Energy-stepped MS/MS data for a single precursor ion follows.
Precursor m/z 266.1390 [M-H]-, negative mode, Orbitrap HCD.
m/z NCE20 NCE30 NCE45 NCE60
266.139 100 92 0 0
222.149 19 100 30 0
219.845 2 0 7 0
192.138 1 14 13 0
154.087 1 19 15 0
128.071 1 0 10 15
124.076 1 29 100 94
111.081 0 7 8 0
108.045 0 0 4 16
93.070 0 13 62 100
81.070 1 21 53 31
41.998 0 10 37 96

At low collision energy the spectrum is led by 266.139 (C14H20NO4-); at high energy, 93.070 (C7H9-) takes over.
Give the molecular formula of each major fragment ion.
222.149 C13H20NO2-, 192.138 C12H18NO-, 154.087 C8H12NO2-, 128.071 C6H10NO2-, 124.076 C7H10NO-, 108.045 C6H6NO-, 93.070 C7H9-, 81.070 C6H9-
Based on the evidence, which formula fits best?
C14H21NO4
Structure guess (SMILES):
C1(C(=O)N2CCCC(C(=O)O)C2)CC12CCOCC2
